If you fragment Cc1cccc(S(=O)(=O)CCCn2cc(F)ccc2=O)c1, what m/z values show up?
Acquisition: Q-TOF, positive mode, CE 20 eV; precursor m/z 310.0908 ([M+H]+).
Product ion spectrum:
<5%: [91.0546 [C7H7+]]
5-30%: [310.0914 [C15H17FNO3S+]	155.0167 [C7H7O2S+]	154.0668 [C8H9FNO+]]
>30%: [197.0640]
CCS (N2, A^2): 166.6
